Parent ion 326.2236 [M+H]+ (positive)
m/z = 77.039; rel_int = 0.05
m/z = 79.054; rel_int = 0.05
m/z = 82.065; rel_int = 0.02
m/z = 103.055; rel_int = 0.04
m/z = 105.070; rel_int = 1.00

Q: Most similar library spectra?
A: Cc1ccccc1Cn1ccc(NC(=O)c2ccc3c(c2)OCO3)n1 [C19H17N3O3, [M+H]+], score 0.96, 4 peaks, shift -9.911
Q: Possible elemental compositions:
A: C17H28FN3O2 (-0.7 ppm), C20H27N3O (+2.8 ppm), C14H29F2N3O3 (-4.2 ppm), C14H32ClN3O3 (+9.5 ppm); 15 CHNOPSFCl formulas within 10 ppm
Q: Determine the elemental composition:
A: C20H27N3O
Q: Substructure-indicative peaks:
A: 77.039 = phenyl
Q: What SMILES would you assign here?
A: Cc1cccc(CN2CCC(NC(=O)C3(C#N)CCCC3)CC2)c1
Q: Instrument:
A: Bruker timsTOF Pro 2
Q: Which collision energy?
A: 40 eV
Q: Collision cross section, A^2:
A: 184.1
